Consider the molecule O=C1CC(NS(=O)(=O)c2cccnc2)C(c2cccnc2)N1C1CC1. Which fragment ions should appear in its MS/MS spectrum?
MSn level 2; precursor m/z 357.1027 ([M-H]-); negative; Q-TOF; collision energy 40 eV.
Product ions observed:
357.1027 (6), 157.0079 (100), 145.0411 (12), 141.9972 (18), 118.0298 (4), 93.0464 (22), 78.0347 (4)
